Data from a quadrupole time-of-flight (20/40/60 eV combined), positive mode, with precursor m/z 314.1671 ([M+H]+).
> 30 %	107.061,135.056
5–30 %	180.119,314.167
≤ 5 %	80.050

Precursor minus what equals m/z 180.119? C7H6N2O. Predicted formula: C18H20FN3O. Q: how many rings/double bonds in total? 10. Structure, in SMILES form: O=C(CCc1ccncn1)N1CCCCC1c1ccc(F)cc1.
